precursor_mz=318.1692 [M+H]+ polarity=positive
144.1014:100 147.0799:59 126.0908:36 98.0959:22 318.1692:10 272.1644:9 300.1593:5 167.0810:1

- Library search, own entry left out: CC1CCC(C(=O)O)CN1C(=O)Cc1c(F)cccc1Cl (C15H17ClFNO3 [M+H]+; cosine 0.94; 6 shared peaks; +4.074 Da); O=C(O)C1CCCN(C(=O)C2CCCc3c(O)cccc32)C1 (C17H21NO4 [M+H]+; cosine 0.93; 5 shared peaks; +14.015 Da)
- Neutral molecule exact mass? 317.1627
- Which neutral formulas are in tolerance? C11H20FN7O3 (+2.4 ppm), C18H23NO4 (-2.5 ppm), C11H23N7O2S (-4.6 ppm); 13 CHNOPSFCl formulas within 5 ppm
- Provide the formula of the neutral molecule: C18H23NO4
- Resolved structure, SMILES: CC1CC(C(=O)O)CN(C(=O)Cc2ccc3c(c2)CCCO3)C1
- Instrument: Orbitrap ID-X
- Energy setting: 30% (normalized)
